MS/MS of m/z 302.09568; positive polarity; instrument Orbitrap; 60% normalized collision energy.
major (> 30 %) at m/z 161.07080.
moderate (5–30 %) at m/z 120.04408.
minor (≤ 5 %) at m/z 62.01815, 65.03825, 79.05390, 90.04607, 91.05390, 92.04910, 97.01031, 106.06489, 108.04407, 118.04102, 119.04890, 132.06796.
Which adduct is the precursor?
[M+H]+
Molecular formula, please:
C15H15N3O2S
Product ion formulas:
161.07080 C9H9N2O+; 97.01031 C5H5S+
Structural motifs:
amide; furan; thiophene; pyrazole
Inferred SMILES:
Cn1nc(CNC(=O)Cc2cccs2)cc1-c1ccco1
